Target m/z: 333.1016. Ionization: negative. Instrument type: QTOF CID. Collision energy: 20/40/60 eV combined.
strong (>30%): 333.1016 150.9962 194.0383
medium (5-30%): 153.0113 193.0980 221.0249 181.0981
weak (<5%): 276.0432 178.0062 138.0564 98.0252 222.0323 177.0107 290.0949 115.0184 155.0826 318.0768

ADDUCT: [M-H]-
NEUTRAL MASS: 334.1084
PRECURSOR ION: C17H18ClN2O3-
FRAGMENTS: 194.0383 C10H9ClNO-; 153.0113 C8H6ClO-; 150.9962 C8H4ClO-
FORMULA: C17H19ClN2O3
RDBE: 9
GROUPS: amide, lactam, benzene ring, furan, aryl chloride
SMILES: CCN1CC(C(=O)NC(C)c2cc3cc(Cl)ccc3o2)CC1=O
